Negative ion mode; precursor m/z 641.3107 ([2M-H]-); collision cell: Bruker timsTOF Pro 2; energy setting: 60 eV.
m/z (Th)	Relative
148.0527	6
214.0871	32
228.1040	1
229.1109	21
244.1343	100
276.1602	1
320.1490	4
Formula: C17H23NO5
Fragments: 320.1490 C17H22NO5-, 244.1343 C15H18NO2-, 214.0871 C13H12NO2-, 148.0527 C9H8O2-
Smiles: COc1c(C)cc(C(=O)N2CC(OC)CC2CC(=O)O)cc1C
Name: 2-[4-methoxy-1-(4-methoxy-3,5-dimethylbenzoyl)pyrrolidin-2-yl]acetic acid
